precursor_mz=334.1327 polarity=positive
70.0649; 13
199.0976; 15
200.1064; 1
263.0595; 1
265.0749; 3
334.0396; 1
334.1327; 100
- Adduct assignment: [M+H]+
- what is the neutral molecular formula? C15H19N5O2S
- Key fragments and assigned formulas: 265.0749 C11H13N4O2S+, 199.0976 C11H11N4+, 70.0649 C4H8N+
- Structure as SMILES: C=CCNc1n[nH]c(-c2cccc(S(=O)(=O)N3CCCC3)c2)n1
- MS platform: Orbitrap ID-X
- Collision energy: NCE 20
